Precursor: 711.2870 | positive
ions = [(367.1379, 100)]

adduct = [2M+Na]+
neutral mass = 344.1485
formula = C17H20N4O4
instrument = Bruker timsTOF Pro 2
collision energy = 60 eV
ccs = 258.4
